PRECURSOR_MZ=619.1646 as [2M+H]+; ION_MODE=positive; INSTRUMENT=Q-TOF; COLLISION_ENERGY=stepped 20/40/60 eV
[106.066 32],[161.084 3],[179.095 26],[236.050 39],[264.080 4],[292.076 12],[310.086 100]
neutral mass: 309.0783
formula: C13H15N3O4S
fragments: 264.080 C12H14N3O2S+; 106.066 C7H8N+
smiles: c1(NS(=O)(=O)c2c[nH]cn2)ccc(CC(C)C(=O)O)cc1
name: 3-[4-(1H-imidazole-4-sulfonamido)phenyl]-2-methylpropanoic acid
